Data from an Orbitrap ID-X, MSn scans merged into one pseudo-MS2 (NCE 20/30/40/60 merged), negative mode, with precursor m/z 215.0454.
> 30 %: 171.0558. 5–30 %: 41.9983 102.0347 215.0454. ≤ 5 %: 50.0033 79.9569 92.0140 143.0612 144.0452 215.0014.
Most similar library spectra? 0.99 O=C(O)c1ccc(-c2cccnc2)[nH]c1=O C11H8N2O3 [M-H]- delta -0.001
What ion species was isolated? [M-H]-
Anyone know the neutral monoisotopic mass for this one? 216.0535
Formula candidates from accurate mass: C7H12F3O2P (-0.1 ppm), C6H9ClN6O (+0.2 ppm), C6H8F4N2O2 (+2.2 ppm), C11H8N2O3 (-3.8 ppm), C11H11ClF2 (+4.4 ppm); 7 CHNOPSFCl formulas within 5 ppm
MolecularFormula: C11H8N2O3
Which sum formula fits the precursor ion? C11H7N2O3-
Fragment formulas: 171.0558 C10H7N2O-, 143.0612 C9H7N2-, 41.9983 CNO-
Characteristic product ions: 41.9983 = cyanate
Give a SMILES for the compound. O=C(O)c1ccc(-c2ccccn2)[nH]c1=O
